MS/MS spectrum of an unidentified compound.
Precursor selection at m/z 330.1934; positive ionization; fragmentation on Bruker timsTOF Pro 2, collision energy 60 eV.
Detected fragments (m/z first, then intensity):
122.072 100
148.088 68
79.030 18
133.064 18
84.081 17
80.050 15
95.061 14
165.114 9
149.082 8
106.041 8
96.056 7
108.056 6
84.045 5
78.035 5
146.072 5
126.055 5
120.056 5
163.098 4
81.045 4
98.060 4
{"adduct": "[M+H]+", "formula": "C17H23N5O2", "smiles": "c1cnc(N2CCN(C(=O)C3CC(=O)N(CC4CC4)C3)CC2)nc1"}
